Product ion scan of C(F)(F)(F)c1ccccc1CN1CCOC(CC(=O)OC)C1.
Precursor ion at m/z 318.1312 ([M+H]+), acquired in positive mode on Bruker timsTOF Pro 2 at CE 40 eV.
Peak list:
strong (>30%): 159.042
medium (5-30%): 99.045 109.045 244.095
